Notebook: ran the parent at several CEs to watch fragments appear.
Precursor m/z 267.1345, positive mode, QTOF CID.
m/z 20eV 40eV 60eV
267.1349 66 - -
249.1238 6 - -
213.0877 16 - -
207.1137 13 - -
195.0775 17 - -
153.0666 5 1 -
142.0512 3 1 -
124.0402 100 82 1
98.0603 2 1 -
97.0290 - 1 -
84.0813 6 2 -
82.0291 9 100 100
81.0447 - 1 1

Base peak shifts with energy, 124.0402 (C6H6NO2+) first, then 82.0291 (C4H4NO+) at the top of the ramp.
ADDUCT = [M+H]+
FRAGMENTS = 213.0877 C9H13N2O4+, 207.1137 C11H15N2O2+, 195.0775 C9H11N2O3+, 124.0402 C6H6NO2+, 82.0291 C4H4NO+
FORMULA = C13H18N2O4
SMILES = C1CC1CN(CCC(=O)O)C(=O)c1c(C)noc1C
